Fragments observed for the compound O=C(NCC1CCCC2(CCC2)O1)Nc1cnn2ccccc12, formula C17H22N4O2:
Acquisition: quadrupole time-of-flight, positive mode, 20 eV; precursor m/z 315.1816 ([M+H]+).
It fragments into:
93.071:46[C7H9+] 121.102:100[C9H13+] 134.072:315[C7H8N3+] 138.129:57[C9H16N+] 156.139:999[C9H18NO+] 160.052:181[C8H6N3O+] 177.078:65[C8H9N4O+] 189.078:44[C9H9N4O+] 297.172:138[C17H21N4O+] 315.182:951[C17H23N4O2+]
CCS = 178.3
